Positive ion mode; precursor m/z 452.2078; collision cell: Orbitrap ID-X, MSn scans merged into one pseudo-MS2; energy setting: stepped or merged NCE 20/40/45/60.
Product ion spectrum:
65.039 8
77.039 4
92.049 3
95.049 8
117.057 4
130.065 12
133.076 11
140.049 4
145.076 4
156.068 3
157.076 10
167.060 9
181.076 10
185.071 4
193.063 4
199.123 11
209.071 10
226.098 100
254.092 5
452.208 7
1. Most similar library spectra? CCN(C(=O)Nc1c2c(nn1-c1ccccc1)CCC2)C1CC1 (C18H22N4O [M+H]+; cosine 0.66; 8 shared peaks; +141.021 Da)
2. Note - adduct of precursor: [M+H]+
3. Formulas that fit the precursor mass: C19H35ClN3O5P (+0.5 ppm), C27H25N5O2 (-0.7 ppm), C16H30FN7O5S (-1.8 ppm), C18H34ClN5O4S (-3.3 ppm); 77 CHNOPSFCl formulas within 5 ppm
4. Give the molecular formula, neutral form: C27H25N5O2
5. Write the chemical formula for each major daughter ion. 226.098 C13H12N3O+; 209.071 C13H9N2O+; 199.123 C13H15N2+; 181.076 C12H9N2+; 167.060 C11H7N2+; 157.076 C10H9N2+; 130.065 C9H8N+; 65.039 C5H5+
6. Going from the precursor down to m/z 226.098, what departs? C14H14N2O
7. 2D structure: Cc1nn(-c2ccccc2)c2nc(C(=O)N3CCC(C4C(=O)Nc5ccccc54)CC3)ccc12
